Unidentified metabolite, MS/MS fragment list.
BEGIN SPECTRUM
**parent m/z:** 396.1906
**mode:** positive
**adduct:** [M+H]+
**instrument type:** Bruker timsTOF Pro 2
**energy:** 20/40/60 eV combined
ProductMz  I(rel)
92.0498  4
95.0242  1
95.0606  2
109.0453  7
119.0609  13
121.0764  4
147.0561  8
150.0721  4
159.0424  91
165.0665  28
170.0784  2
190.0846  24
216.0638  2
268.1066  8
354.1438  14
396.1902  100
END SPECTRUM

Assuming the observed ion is [M+H]+, M is 396.1906 - 1.0073 = 395.1833 Da.
Note: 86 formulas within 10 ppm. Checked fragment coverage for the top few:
C17H25F4N3O3 +0.3 ppm, 100%
C15H22FN9O3 +0.9 ppm, 100%
C20H24F3N3O2 +3.2 ppm, 100%
Explained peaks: C20H24F3N3O2 ties C17H25F4N3O3. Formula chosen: C20H24F3N3O2 (+3.2 ppm, RDBE 9).
Proposed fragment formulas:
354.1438 C17H19F3N3O2+, loss of propene (C3H6)
190.0846 C9H11F3N+, loss of C11H14N2O2
165.0665 C8H9N2O2+, loss of C12H16F3N
159.0424 C8H6F3+, loss of C12H19N3O2
119.0609 C7H7N2+, loss of C13H18F3NO2
Fragment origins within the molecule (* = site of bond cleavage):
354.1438 *n1nccc1C1OCCC1C(=O)N(C)Cc1ccccc1C(F)(F)F
190.0846 *N(C)Cc1ccccc1C(F)(F)F
165.0665 *C(=O)C1CCOC1c1ccnn1*
159.0424 *Cc1ccccc1C(F)(F)F
Formula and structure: C20H24F3N3O2; CC(C)n1nccc1C1OCCC1C(=O)N(C)Cc1ccccc1C(F)(F)F
